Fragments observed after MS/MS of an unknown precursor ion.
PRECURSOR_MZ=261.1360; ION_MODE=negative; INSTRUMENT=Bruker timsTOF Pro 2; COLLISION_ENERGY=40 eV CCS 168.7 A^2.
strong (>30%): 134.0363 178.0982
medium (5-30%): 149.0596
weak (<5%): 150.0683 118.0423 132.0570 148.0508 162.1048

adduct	[M-H]-
formula	C13H18N4O2
groups	amide, pyrazole
smiles	O=C(Nc1cc(C(CC)CC)n[nH]1)c1cc(C)no1
name	3-methyl-N-[3-(pentan-3-yl)-1H-pyrazol-5-yl]-1,2-oxazole-5-carboxamide
